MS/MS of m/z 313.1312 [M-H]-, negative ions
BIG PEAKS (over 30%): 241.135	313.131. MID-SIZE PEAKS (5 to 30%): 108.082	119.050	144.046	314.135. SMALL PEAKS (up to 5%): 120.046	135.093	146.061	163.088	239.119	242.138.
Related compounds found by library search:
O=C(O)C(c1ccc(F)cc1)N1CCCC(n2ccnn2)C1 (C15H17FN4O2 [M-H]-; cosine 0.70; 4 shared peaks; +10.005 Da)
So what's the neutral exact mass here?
314.1379
Write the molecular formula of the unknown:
C16H18N4O3
What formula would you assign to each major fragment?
146.061 C9H8NO-, 144.046 C9H6NO-, 108.082 C7H10N-
Annotated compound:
4-{3-[(1H-1,2,3-triazol-1-yl)methyl]piperidine-1-carbonyl}benzoic acid
Identify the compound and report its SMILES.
O=C(O)c1ccc(C(=O)N2CCCC(Cn3ccnn3)C2)cc1
Which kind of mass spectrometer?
Bruker timsTOF Pro 2
CE:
20/40/60 eV combined
CCS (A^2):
182.1
